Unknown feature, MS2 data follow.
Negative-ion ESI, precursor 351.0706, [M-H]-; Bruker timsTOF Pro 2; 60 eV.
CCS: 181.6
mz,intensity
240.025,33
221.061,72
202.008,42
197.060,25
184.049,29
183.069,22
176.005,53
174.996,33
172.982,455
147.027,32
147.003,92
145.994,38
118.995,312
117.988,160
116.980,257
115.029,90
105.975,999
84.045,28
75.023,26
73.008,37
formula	C15H17ClN4O2S
smiles	CC(=O)NC1CCN(C(=O)c2c[nH]nc2-c2ccc(Cl)s2)CC1
